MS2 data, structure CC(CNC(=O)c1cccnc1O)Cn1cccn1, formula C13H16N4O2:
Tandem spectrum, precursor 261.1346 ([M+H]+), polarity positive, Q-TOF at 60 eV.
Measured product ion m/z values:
(123.0926, 6) <C7H11N2+>
(122.0242, 100) <C6H4NO2+>
(121.0399, 18) <C6H5N2O+>
(103.0293, 13) <C6H3N2+>
(94.0291, 72) <C5H4NO+>
(93.0451, 24) <C5H5N2+>
(81.0451, 10) <C4H5N2+>
(69.0451, 2) <C3H5N2+>
(67.0183, 3) <C4H3O+>
(66.0341, 9) <C4H4N+>
Collision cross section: 156.2
